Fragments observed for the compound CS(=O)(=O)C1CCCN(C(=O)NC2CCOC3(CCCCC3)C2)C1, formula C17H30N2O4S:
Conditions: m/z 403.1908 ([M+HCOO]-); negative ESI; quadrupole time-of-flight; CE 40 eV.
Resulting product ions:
M (5-30%) | 63.961 [O2S-] 118.011 [C4H6O2S-]
S (above 30% of base peak) | 78.985 [CH3O2S-] 133.033 [C5H9O2S-] 211.145 [C11H19N2O2-]
Collision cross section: 199.3
